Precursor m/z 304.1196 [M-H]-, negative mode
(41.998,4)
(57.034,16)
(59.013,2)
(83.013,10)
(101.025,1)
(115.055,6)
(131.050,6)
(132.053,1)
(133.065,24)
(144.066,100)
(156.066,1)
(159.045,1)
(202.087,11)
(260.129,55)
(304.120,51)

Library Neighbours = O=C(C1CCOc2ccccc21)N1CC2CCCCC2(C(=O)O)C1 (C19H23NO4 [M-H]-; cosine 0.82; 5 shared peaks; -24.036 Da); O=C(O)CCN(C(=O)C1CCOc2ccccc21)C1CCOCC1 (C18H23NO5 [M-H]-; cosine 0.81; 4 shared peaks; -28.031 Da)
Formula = C16H19NO5
Fragments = 260.129 C15H18NO3-, 202.087 C12H12NO2-, 144.066 C6H10NO3-, 133.065 C9H9O-, 57.034 C3H5O-
Smiles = O=C(O)CC1COCCN1C(=O)C1OCCc2ccccc21
Instrument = Orbitrap ID-X
Collision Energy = stepped or merged NCE 20/30/60
